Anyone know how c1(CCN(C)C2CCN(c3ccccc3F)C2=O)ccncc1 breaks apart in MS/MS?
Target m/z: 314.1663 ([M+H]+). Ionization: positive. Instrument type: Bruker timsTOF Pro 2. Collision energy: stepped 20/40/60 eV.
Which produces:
intense (30-100%) at m/z 221.109 [C12H14FN2O+].
moderate (5-30%) at m/z 193.114 [C11H14FN2+], 150.071 [C9H9FN+], 122.040 [C7H5FN+], 106.065 [C7H8N+], 72.081 [C4H10N+], 70.065 [C4H8N+].
faint (0-5%) at m/z 209.110 [C11H14FN2O+], 178.067 [C10H9FNO+], 135.049 [C8H6FN+], 124.056 [C7H7FN+], 95.029 [C6H4F+].
CCS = 169.2
